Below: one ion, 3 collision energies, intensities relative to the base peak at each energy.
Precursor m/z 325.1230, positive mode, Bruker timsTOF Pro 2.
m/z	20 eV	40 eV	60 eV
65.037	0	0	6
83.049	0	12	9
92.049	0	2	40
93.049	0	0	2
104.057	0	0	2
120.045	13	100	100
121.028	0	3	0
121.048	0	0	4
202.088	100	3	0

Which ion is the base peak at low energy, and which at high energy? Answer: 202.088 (C12H12NO2+) and 120.045 (C7H6NO+), respectively.
Adduct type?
[M+H]+
Which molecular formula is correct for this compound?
C15H20N2O4S
Suggested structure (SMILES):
CC1CC1C(=O)Nc1ccc(C(=O)NCCS(C)(=O)=O)cc1
